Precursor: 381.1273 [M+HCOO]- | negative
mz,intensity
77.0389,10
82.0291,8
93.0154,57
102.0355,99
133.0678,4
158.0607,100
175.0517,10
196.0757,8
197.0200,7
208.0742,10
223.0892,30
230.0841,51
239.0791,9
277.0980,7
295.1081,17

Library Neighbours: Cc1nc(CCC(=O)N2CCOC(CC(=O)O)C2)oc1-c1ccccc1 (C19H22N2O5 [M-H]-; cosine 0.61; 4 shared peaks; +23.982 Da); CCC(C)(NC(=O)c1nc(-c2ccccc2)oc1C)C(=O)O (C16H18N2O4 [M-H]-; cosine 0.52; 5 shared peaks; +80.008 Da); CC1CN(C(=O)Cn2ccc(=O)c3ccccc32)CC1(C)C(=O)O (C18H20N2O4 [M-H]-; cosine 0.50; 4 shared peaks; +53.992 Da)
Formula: C17H18F2N2O3
Fragments: 223.0892 C11H12FN2O2-, 158.0607 C10H8NO-, 93.0154 C3H3F2O-
Smiles: Cc1nc(CCC(=O)N2CC(O)(C(F)F)C2)oc1-c1ccccc1
Instrument: Bruker timsTOF Pro 2
Collision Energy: 40 eV
Ccs: 188.3
